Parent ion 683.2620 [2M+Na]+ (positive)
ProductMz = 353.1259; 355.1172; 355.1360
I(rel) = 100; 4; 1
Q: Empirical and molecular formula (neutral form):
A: C13H22N4O4S
Q: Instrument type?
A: Bruker timsTOF Pro 2
Q: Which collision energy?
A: 20 eV
Q: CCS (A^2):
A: 250.2
